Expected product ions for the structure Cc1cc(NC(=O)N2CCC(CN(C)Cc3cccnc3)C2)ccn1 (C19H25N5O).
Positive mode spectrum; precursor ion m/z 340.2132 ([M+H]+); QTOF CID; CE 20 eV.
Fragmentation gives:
large (30-100%): 135.0554 206.1655
medium (5-30%): 113.1070
small (0-5%): 94.0646
CCS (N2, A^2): 180.5
